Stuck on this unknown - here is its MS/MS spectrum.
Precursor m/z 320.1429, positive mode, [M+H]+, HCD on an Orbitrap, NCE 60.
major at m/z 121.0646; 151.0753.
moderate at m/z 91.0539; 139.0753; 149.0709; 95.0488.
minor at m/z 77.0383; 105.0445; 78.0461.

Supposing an [M+H]+ ion, M works out to 320.1429 - 1.0073 = 319.1356 Da.
Filtering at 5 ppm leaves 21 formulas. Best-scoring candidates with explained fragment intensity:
C16H21N3O2S +0.6 ppm, 100%
C15H23ClFNO3 +1.8 ppm, 97%
C13H22FN3O3S -3.0 ppm, 100%
C13H19F2N3O4 +4.0 ppm, 100%
Both C16H21N3O2S and C13H19F2N3O4 annotate the same product ions, yet the formula is C16H21N3O2S (+0.6 ppm, RDBE 8).
Peak-by-peak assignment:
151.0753 C9H11O2+, loss of C7H11N3S
139.0753 C8H11O2+, loss of C8H11N3S
121.0646 C8H9O+, loss of C8H13N3OS; methoxybenzyl
95.0488 C6H7O+, loss of C10H15N3OS
91.0539 C7H7+, loss of C9H15N3O2S; benzyl/tropylium
Matched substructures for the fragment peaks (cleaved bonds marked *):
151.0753 *Cc1ccc(OC)cc1OC
139.0753 *c1ccc(OC)cc1OC
In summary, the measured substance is COc1ccc(CNCCCSc2ncccn2)c(OC)c1, of composition C16H21N3O2S.
